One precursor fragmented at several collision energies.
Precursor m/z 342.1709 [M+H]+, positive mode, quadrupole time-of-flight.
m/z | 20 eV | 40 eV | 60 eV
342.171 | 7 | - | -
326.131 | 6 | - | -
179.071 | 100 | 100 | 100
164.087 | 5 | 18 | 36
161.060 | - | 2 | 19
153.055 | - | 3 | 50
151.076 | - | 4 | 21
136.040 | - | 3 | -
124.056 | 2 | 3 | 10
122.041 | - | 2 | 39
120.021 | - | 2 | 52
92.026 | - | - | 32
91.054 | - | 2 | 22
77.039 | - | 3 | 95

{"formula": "C20H23NO4", "smiles": "COc1cc(CN2CCc3ccccc3C2CO)cc2c1OCCO2", "name": "{2-[(8-methoxy-2,3-dihydro-1,4-benzodioxin-6-yl)methyl]-1,2,3,4-tetrahydroisoquinolin-1-yl}methanol"}
